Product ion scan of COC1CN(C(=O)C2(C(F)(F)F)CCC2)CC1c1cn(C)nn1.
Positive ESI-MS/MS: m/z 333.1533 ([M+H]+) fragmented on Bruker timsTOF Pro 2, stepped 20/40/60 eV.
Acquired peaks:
m/z 77.0210: 8 C3H3F2+
m/z 83.0304: 10
m/z 103.0365: 32 C5H5F2+
m/z 107.0613: 3
m/z 122.0846: 4
m/z 123.0428: 19 C5H6F3+
m/z 126.0924: 3 C7H12NO+
m/z 151.0375: 4 C6H6F3O+
m/z 258.0981: 4
m/z 273.1223: 5
m/z 301.1282: 9 C13H16F3N4O+
m/z 333.1539: 100 C14H20F3N4O2+
CCS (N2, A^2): 166.9
